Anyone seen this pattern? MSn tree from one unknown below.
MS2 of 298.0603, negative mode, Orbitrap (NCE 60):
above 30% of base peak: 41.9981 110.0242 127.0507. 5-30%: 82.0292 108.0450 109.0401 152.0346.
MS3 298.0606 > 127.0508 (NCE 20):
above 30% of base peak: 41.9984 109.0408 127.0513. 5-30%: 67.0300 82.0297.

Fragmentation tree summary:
C12H13ClN3O4- -(C7H6ClNO2)-> C5H7N2O2-
adduct: [M+Cl]-
formula: C12H13N3O4
smiles: C1(=O)NC(=O)CCC1NC(=O)c1conc1C1CC1
